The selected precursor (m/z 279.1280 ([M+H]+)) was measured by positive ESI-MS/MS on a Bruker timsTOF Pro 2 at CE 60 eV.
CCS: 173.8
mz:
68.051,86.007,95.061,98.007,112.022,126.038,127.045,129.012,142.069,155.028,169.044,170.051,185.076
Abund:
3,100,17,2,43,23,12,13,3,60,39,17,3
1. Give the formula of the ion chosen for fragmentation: C13H19N4OS+
2. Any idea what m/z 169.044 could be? C7H9N2OS+
3. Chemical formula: C13H18N4OS
4. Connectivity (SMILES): CC(NC(=O)c1cnc(C(C)(C)C)s1)c1cn[nH]c1
5. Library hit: 2-tert-butyl-N-[1-(1H-pyrazol-4-yl)ethyl]-1,3-thiazole-5-carboxamide
